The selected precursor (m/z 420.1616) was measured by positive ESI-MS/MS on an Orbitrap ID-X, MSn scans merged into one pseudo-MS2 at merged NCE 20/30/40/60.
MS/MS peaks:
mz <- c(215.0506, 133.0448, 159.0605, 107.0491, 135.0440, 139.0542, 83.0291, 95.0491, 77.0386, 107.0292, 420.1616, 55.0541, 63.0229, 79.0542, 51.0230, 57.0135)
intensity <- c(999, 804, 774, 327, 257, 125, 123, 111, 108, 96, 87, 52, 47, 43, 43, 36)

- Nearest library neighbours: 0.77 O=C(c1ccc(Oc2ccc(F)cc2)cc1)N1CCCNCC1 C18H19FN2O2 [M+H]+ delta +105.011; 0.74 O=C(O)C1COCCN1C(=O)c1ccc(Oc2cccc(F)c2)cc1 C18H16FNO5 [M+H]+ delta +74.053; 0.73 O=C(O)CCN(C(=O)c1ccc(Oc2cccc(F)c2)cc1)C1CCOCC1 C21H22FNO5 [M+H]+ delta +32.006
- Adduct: [M+H]+
- Enter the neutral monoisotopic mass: 419.1533
- Possible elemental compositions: C18H28ClFN3O3P (+0.6 ppm), C12H28Cl2FN9S (-1.5 ppm), C25H22FNO4 (+2.5 ppm), C18H25N7OS2 (-4.5 ppm); 71 CHNOPSFCl formulas within 5 ppm
- Which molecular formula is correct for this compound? C25H22FNO4
- What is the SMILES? O=C(O)c1ccc(CN(CC2CC2)C(=O)c2ccc(Oc3ccccc3F)cc2)cc1
